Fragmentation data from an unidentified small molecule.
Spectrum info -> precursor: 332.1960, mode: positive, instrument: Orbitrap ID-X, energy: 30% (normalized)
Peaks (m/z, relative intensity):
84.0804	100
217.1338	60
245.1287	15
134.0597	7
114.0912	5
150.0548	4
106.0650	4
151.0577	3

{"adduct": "[M+H]+", "formula": "C18H25N3O3", "groups": "amide, pyridine, piperidine, morpholine", "smiles": "CC(C(=O)N1CCCCC1C(=O)N1CCOCC1)c1cccnc1"}
